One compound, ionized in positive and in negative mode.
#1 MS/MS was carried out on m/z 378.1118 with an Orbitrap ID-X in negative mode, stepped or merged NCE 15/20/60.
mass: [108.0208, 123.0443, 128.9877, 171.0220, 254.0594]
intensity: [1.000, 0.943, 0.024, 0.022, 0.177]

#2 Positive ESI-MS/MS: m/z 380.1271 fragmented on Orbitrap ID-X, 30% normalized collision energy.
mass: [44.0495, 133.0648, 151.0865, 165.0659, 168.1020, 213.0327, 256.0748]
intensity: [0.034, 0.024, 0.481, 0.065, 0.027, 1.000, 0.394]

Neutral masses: 379.1191 from 378.1118 as [M-H]-, 379.1198 from 380.1271 as [M+H]+.
Q: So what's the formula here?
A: C17H21N3O5S
Q: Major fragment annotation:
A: from the [M-H]- precursor, 254.0594 C10H12N3O3S-
Q: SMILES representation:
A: COc1ccccc1OCCNS(=O)(=O)c1cc2n(c1)CCCNC2=O
